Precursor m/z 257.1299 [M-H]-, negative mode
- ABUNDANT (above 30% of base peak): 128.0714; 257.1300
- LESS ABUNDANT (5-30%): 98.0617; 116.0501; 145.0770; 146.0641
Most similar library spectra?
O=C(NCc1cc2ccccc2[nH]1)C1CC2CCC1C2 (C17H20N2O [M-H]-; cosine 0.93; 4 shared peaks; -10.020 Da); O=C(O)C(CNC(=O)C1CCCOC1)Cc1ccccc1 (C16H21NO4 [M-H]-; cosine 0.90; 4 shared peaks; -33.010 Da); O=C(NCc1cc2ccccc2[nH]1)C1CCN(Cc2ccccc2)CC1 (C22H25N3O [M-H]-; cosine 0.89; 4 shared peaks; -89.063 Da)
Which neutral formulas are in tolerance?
C7H20ClFN6O (+0.2 ppm), C15H18N2O2 (+1.4 ppm), C10H21F3N2S (-2.2 ppm), C10H19ClN6 (+4.7 ppm), C13H23O3P (-5.1 ppm); 13 CHNOPSFCl formulas within 10 ppm
Elemental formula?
C15H18N2O2
Write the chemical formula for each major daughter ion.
145.0770 C9H9N2-, 128.0714 C6H10NO2-, 116.0501 C8H6N-, 98.0617 C5H8NO-
Double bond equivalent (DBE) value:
8
Functional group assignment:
amide, benzene ring, indole
Structure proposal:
O=C(NCc1cc2ccccc2[nH]1)C1CCOCC1
Instrument:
Bruker timsTOF Pro 2
Collision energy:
20/40/60 eV combined
Collision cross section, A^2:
167.0
